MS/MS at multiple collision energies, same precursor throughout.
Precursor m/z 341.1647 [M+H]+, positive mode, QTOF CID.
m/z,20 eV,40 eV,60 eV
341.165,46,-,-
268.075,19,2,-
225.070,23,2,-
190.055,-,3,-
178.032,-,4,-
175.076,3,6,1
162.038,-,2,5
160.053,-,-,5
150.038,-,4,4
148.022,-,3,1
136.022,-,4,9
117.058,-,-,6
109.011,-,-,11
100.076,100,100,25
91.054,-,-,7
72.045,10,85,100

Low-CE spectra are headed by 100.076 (C5H10NO+); high-CE spectra are headed by 72.045 (C3H6NO+).
Fragments: 268.075 C11H14N3O3S+; 225.070 C10H13N2O2S+; 100.076 C5H10NO+; 72.045 C3H6NO+
Formula: C15H24N4O3S
Smiles: CCN(CC)C(=O)N1CCN(c2ccccc2S(N)(=O)=O)CC1
